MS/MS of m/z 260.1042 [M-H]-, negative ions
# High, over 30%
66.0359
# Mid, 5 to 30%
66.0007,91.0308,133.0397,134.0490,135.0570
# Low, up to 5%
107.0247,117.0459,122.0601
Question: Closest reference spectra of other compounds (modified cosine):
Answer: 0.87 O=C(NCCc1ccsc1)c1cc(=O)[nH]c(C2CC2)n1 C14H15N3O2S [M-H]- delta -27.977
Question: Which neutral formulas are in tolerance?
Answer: C13H15N3O3 (+0.5 ppm), C8H15F4N3O2 (+5.5 ppm), C11H20NO4P (-5.8 ppm), C12H20ClNO3 (-6.5 ppm); 16 CHNOPSFCl formulas within 10 ppm
Question: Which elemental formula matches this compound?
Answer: C13H15N3O3
Question: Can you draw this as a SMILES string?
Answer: C=C1COCC1NC(=O)c1cc(=O)[nH]c(C2CC2)n1
Question: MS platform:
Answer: Bruker timsTOF Pro 2
Question: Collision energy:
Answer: 60 eV
Question: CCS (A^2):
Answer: 166.6
